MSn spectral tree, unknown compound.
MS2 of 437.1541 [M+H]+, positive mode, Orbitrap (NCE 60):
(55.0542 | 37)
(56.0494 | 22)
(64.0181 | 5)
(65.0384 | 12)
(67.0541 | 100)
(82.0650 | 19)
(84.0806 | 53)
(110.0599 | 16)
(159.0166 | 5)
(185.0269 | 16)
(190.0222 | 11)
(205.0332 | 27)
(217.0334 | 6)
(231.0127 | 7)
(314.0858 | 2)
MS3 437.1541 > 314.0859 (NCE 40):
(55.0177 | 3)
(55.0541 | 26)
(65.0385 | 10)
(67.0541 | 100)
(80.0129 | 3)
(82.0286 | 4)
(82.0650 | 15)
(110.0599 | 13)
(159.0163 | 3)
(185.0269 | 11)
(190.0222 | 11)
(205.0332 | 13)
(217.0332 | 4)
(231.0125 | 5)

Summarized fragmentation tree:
C19H20F3N6O3+ -(C7H9NO)-> C12H11F3N5O2+
Question: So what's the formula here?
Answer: C19H19F3N6O3
Question: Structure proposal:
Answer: COc1ccccc1NC(=O)N1CCC(COc2ccc3nnc(C(F)(F)F)n3n2)C1
